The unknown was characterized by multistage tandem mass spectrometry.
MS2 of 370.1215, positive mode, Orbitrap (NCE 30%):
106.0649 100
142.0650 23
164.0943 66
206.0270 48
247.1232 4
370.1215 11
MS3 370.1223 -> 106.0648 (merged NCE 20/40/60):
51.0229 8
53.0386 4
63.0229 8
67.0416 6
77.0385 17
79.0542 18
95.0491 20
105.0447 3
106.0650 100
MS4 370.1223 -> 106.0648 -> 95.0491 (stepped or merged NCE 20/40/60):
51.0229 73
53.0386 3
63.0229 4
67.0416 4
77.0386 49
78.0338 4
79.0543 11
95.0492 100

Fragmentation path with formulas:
C19H20N3O3S+ -(C12H12N2O3S)-> C7H8N+
{"adduct": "[M+H]+", "formula": "C19H19N3O3S", "smiles": "CNC(=O)Cc1ccc(NS(=O)(=O)c2c(C)ccc3cccnc23)cc1"}
